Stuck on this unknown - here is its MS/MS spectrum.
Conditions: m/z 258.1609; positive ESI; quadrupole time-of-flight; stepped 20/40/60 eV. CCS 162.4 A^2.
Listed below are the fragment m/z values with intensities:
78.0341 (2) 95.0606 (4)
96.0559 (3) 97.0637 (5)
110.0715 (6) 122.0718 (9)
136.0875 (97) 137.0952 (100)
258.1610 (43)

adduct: [M+H]+
formula: C15H19N3O
smiles: c1(CC)ccccc1OCc1nnc2n1CCCC2
